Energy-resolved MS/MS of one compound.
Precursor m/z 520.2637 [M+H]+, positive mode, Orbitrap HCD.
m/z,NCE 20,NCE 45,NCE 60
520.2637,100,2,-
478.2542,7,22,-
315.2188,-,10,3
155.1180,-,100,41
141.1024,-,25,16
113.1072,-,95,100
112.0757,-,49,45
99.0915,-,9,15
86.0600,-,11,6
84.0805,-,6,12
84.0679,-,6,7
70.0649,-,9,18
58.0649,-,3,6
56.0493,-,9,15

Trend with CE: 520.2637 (C25H33F3N7O2+) dominant early, 113.1072 (C6H13N2+) dominant late.
- Formula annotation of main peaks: 478.2542 C23H31F3N7O+, 155.1180 C8H15N2O+, 141.1024 C7H13N2O+, 113.1072 C6H13N2+, 112.0757 C6H10NO+, 99.0915 C5H11N2+, 86.0600 C4H8NO+, 84.0805 C5H10N+
- Give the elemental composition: C25H32F3N7O2
- Canonical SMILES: CC(=O)N1CCN(CCOc2ccc(C3CCN(C4=Nn5c(nnc5C(F)(F)F)CC4)CC3)cc2)CC1
